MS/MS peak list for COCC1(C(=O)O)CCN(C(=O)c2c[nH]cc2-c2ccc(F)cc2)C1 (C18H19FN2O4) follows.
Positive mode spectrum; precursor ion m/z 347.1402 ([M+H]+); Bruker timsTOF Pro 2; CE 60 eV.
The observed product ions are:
'83.050': 0.036 C5H7O+, '110.061': 0.112 C6H8NO+, '133.045': 1.000, '140.050': 0.073 C10H6N+, '159.048': 0.033 C10H6FN+, '160.056': 0.572 C10H7FN+, '161.055': 0.077, '188.051': 0.316 C11H7FNO+
CCS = 181.0
